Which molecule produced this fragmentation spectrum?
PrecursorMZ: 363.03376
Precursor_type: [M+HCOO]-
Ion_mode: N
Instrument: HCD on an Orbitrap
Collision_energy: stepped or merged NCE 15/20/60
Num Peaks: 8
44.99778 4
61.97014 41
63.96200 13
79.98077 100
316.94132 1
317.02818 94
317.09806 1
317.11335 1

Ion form [M+HCOO]-; neutral M computed as 363.03376 - 44.9982 = 318.0356.
46 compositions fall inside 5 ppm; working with C11H12ClFN4O2S (+0.6 ppm; RDBE 7).
Assigned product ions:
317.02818 C11H11ClFN4O2S-, loss of formic acid from the adduct (CH2O2)
79.98077 H2NO2S-, loss of C12H11ClFN3O2
63.96200 O2S-, loss of C12H13ClFN4O2
61.97014 NOS-, loss of C12H13ClFN3O3
We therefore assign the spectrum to NS(=O)(=O)CCc1cn(Cc2ccc(F)c(Cl)c2)nn1, a compound of formula C11H12ClFN4O2S.
